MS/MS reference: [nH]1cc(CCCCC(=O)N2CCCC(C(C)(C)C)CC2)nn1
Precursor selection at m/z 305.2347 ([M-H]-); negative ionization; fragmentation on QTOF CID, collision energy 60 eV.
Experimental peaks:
```
66.011 [36]
66.036 [30]
81.034 [692]
83.050 [87]
94.041 [1000]
95.051 [44]
106.031 [41]
107.050 [21]
108.045 [312]
108.056 [214]
122.037 [37]
122.049 [43]
122.062 [37]
122.072 [153]
148.055 [23]
150.067 [366]
```
